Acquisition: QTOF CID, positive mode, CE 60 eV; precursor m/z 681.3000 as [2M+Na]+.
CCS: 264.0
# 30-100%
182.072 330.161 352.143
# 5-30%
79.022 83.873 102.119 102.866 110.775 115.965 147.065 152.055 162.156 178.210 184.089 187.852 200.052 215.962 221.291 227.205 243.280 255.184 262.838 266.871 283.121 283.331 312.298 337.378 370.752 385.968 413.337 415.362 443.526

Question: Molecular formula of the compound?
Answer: C18H20FN3O2
Question: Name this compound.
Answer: 6-(2,2-dimethylpropanamido)-N-(5-fluoro-2-methylphenyl)pyridine-3-carboxamide
Question: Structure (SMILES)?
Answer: Cc1ccc(F)cc1NC(=O)c1ccc(NC(=O)C(C)(C)C)nc1
